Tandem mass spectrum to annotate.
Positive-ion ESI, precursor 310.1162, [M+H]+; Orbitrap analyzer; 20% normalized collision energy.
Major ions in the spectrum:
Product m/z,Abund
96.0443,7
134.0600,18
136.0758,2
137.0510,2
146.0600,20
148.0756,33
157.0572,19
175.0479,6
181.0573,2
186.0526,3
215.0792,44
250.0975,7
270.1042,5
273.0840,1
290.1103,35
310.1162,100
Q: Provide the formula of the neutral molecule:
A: C15H14F3N3O
Q: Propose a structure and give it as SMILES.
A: FC(F)(F)c1cccnc1N1CC(COc2cccnc2)C1
